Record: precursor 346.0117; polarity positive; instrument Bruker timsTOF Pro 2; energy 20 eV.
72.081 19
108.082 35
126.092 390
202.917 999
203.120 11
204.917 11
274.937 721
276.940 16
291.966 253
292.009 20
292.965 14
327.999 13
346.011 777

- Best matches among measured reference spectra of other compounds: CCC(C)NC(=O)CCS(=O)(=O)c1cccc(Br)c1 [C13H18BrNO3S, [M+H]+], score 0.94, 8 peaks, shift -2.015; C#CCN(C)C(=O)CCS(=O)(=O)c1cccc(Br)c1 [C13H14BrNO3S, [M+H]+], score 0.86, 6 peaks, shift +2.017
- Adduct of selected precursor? [M+H]+
- Assigned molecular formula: C13H16BrNO3S
- Which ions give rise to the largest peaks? 274.937 C9H8BrO3S+, 202.917 C6H4BrOS+, 126.092 C7H12NO+
- Proposed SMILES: O=C(CCS(=O)(=O)c1cccc(Br)c1)NC1CCC1
